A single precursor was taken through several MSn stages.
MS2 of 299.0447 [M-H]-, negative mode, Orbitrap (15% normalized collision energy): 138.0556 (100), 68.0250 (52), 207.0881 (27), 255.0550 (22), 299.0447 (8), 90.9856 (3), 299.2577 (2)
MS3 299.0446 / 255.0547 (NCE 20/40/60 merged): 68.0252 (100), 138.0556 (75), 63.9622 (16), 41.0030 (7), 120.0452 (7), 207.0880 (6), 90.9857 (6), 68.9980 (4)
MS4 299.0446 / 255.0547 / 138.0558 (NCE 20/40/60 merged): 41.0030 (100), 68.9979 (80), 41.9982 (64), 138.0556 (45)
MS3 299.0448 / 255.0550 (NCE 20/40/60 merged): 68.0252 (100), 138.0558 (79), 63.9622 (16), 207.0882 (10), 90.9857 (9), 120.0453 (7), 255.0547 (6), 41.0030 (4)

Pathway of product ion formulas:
C10H11N4O5S-, minus CO2 gives C9H11N4O3S-, minus C2H3N3OS gives C7H8NO2-
1. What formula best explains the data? C10H12N4O5S
2. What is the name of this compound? Tazobactam
3. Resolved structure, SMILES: CC1(Cn2ccnn2)C(C(=O)O)N2C(=O)CC2S1(=O)=O
